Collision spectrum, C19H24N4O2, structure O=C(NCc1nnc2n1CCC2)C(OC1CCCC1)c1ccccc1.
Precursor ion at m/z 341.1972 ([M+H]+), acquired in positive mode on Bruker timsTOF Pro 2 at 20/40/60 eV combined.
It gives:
Dominant (over 30%): [122.0717 [C6H8N3+], 227.1296 [C13H15N4+], 255.1244 [C14H15N4O+], 341.1982 [C19H25N4O2+]]
Intermediate (5 to 30%): [79.0549 [C6H7+], 91.0549 [C7H7+], 107.0496 [C7H7O+], 110.0718 [C5H8N3+], 118.0655 [C8H8N+], 123.0791, 137.0827 [C6H9N4+], 139.0982 [C6H11N4+], 198.1029, 199.1102, 273.1351 [C14H17N4O2+]]
Minor (up to 5%): [77.0393 [C6H5+], 149.0824 [C7H9N4+]]
CCS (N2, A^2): 188.4
